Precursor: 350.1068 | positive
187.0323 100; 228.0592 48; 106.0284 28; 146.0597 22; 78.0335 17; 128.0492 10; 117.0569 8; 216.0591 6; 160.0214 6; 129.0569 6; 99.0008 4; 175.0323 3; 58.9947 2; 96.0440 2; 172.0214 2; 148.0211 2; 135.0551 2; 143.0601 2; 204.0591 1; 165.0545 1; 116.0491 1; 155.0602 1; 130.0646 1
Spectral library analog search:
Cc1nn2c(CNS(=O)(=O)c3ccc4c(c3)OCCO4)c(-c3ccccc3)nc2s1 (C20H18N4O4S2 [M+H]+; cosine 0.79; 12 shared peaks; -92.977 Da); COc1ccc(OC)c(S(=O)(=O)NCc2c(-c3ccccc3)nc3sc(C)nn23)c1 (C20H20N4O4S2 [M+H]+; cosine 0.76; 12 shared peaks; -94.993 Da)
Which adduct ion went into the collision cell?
[M+H]+
Assigned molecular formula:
C18H15N5OS
Inferred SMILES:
Cc1nn2c(CNC(=O)c3cccnc3)c(-c3ccccc3)nc2s1
Library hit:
N-({2-METHYL-6-PHENYLIMIDAZO[2,1-B][1,3,4]THIADIAZOL-5-YL}METHYL)PYRIDINE-3-CARBOXAMIDE
MS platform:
Orbitrap ID-X
CE:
NCE 60%
